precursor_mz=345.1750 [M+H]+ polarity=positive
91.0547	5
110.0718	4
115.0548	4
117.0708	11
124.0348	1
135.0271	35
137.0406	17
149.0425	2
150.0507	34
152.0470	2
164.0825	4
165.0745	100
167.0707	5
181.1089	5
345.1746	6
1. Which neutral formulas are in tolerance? C18H24N4OS (+1.9 ppm), C13H24F4N4S (+5.6 ppm), C14H30ClFN2O2S (-6.8 ppm), C14H26F2O7 (+8.9 ppm); 49 CHNOPSFCl formulas within 10 ppm
2. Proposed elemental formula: C18H24N4OS
3. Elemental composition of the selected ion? C18H25N4OS+
4. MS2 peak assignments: 165.0745 C10H13S+; 150.0507 C9H10S+; 135.0271 C8H7S+
5. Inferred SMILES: O=C1C(NC(C)Cc2ccccc2SC)CCN1c1cnn(C)c1
6. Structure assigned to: 1-(1-methyl-1H-pyrazol-4-yl)-3-({1-[2-(methylsulfanyl)phenyl]propan-2-yl}amino)pyrrolidin-2-one
7. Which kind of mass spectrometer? Bruker timsTOF Pro 2
8. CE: 20/40/60 eV combined
9. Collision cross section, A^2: 183.8
